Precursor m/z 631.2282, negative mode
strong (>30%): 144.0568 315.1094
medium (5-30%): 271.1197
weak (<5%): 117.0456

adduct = [2M-H]-
formula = C15H16N4O4
smiles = O=C(O)CC1COCCN1C(=O)c1ncn(-c2ccccc2)n1
instrument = Bruker timsTOF Pro 2
collision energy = 20/40/60 eV combined
ccs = 237.6
